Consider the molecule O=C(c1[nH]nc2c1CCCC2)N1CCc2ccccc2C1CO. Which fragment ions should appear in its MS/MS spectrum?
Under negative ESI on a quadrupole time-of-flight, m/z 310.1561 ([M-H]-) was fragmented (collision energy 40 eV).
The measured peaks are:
103.0547 | 76
119.0608 | 260
121.0768 | 999
128.0479 | 24
130.0646 | 31
144.0810 | 240
158.0618 | 154
253.1338 | 65
262.1356 | 152
280.1455 | 620
292.1418 | 45
293.1503 | 41
CCS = 190.3
